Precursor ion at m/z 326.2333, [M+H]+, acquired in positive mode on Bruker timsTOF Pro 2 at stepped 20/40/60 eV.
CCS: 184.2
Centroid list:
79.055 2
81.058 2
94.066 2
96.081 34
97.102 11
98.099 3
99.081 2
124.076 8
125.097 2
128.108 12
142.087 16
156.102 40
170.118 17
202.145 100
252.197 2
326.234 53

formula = C18H31NO4
smiles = CCOC(=O)C1(COC)CCN(C(=O)CC2CCCCC2)CC1
